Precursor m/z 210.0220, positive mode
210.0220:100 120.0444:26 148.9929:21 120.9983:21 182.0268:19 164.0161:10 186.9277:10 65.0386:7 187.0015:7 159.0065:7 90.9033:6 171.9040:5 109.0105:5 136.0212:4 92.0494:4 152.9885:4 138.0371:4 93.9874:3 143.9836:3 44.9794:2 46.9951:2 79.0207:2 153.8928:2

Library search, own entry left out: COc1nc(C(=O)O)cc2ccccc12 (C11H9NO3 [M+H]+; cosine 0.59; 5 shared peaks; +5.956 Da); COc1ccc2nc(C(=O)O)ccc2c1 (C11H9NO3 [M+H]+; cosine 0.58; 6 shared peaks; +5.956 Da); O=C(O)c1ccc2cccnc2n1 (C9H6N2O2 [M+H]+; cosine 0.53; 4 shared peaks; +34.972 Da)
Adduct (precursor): [M+H]+
Uncharged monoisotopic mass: 209.0147
From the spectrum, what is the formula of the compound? C9H7NO3S
DBE: 7
Connectivity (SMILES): c1(OC)ccc2c(C(=O)O)nsc2c1
Which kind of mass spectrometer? Orbitrap ID-X
Collision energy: merged NCE 20/45/60
